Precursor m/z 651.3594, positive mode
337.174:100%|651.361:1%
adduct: [2M+Na]+
formula: C16H22N6O
rdbe: 9
instrument: Bruker timsTOF Pro 2
collision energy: 20/40/60 eV combined
ccs: 261.9
